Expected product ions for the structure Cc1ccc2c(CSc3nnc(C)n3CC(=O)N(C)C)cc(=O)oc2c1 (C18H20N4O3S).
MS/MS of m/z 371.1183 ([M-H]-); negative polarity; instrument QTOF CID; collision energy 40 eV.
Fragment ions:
{"mz_values": [82.0418, 114.0137, 126.0129, 126.0653, 183.0347],
 "intensity_values": [6, 100, 6, 4, 25]}
Collision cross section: 184.6
